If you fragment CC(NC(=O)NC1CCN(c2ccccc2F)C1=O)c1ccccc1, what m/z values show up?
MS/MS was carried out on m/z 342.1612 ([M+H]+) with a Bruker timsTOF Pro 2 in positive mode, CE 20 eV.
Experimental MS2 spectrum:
- 105.071 ; intensité 289
- 124.056 ; intensité 24
- 127.051 ; intensité 493
- 193.078 ; intensité 43
- 195.093 ; intensité 152
- 221.073 ; intensité 63
- 231.114 ; intensité 43
- 238.099 ; intensité 999
- 342.162 ; intensité 265
